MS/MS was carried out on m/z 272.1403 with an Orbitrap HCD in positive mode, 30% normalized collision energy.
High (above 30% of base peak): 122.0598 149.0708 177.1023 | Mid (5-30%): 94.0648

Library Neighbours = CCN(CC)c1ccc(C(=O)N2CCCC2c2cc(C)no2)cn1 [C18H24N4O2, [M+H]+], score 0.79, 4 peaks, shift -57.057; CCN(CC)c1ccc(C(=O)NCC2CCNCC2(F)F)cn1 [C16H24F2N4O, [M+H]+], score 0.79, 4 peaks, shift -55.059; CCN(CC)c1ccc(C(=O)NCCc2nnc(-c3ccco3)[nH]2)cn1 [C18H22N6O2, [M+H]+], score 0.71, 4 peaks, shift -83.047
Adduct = [M+H]+
Neutral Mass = 271.1321
Candidate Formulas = C9H23Cl2N5 (-0.1 ppm), C12H18FN3O3 (-0.7 ppm), C8H17N9S (+1.0 ppm), C7H19ClFN7O (+2.4 ppm), C15H17N3O2 (+3.5 ppm); 9 CHNOPSFCl formulas within 5 ppm
Formula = C15H17N3O2
Smiles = CCN(C(=O)c1oc(C2CC2)nc1C)c1ccncc1
